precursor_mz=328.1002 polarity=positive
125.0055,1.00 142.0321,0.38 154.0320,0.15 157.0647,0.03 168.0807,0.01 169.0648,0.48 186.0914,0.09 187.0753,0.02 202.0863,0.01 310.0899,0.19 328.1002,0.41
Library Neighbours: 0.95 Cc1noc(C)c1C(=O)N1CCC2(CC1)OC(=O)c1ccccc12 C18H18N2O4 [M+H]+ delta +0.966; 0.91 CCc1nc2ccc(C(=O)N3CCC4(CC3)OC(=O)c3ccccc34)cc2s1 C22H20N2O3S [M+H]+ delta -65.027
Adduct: [M+H]+
Candidate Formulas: C18H17NO3S (0.0 ppm), C16H19F2NS2 (+0.7 ppm), C10H19ClFN5O2S (-0.9 ppm), C8H15F2N7O3S (+1.2 ppm), C12H20Cl2FN3O2 (+3.9 ppm); 32 CHNOPSFCl formulas within 5 ppm
Formula: C18H17NO3S
Fragments: 310.0899 C18H16NO2S+, 169.0648 C12H9O+, 154.0320 C7H8NOS+, 142.0321 C6H8NOS+, 125.0055 C6H5OS+
Groups: lactone; amide; benzene ring; piperidine; thiophene
Smiles: Cc1csc(C(=O)N2CCC3(CC2)OC(=O)c2ccccc23)c1
Instrument: Orbitrap ID-X
Collision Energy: 20% (normalized)
